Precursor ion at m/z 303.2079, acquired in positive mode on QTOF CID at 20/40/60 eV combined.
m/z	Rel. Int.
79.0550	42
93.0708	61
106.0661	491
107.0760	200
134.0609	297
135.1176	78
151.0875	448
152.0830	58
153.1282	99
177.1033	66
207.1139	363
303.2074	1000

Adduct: [M+H]+
Neutral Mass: 302.1994
Precursor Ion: C18H27N2O2+
Fragments: 207.1139 C11H15N2O2+; 153.1282 C10H17O+; 151.0875 C8H11N2O+; 134.0609 C8H8NO+; 106.0661 C7H8N+
Formula: C18H26N2O2
Rdbe: 7
Groups: amide, pyridine
Smiles: CC(C(=O)NC1CCOC2(CCCCC2)C1)c1cccnc1
